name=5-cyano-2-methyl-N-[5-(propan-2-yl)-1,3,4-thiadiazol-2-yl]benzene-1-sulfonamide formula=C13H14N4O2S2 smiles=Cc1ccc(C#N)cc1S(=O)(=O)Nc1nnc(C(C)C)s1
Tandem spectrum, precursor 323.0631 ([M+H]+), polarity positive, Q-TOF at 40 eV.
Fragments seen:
84.069 31
87.027 8
89.040 11 C7H5+
115.021 13
116.050 39 C8H6N+
128.029 27 C4H6N3S+
142.044 14 C5H8N3S+
143.052 100
CCS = 175.6
